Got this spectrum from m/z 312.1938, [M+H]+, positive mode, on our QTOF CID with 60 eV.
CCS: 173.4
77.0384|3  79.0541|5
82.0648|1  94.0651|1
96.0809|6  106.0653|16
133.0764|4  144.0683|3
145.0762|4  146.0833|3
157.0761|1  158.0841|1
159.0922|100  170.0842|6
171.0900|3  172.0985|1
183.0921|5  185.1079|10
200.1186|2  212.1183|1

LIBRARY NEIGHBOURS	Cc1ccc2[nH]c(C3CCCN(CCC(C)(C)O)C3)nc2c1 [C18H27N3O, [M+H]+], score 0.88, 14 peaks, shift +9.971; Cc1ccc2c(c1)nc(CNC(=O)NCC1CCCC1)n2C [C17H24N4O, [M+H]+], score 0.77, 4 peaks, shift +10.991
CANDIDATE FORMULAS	C18H24F3N (+1.4 ppm), C16H21N7 (+2.2 ppm), C15H25F4NO (-2.3 ppm), C10H23F2N7O2 (-5.2 ppm), C15H28F3NS (-9.4 ppm); 22 CHNOPSFCl formulas within 10 ppm
FORMULA	C16H21N7
FRAGMENTS	185.1079 C12H13N2+, 170.0842 C11H10N2+, 159.0922 C10H11N2+, 96.0809 C6H10N+, 79.0541 C6H7+
NAME	5-methyl-2-{1-[(1-methyl-1H-1,2,3,4-tetrazol-5-yl)methyl]piperidin-3-yl}-1H-1,3-benzodiazole
SMILES	Cc1ccc2[nH]c(C3CCCN(Cc4nnnn4C)C3)nc2c1
